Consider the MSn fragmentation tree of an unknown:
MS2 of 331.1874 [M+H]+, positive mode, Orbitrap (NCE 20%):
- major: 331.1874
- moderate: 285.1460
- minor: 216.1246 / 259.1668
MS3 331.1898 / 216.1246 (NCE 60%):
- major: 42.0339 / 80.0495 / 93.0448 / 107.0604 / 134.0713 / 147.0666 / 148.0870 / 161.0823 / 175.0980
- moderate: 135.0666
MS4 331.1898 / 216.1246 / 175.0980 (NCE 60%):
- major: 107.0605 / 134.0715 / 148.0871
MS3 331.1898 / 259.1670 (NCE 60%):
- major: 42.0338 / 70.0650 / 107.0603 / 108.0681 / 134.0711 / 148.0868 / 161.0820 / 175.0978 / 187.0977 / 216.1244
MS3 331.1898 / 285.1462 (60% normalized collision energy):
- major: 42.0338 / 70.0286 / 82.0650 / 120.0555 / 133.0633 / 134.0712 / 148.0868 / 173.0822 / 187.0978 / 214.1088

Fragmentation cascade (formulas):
C16H23N6O2+, minus C5H9NO2 gives C11H14N5+, minus C2H3N gives C9H11N4+
C16H23N6O2+, minus C3H4O2 gives C13H19N6+
C16H23N6O2+, minus C2H6O gives C14H17N6O+
{"formula": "C16H22N6O2", "smiles": "CCOC(=O)N1CCN(c2nccnc2-n2nc(C)cc2C)CC1"}
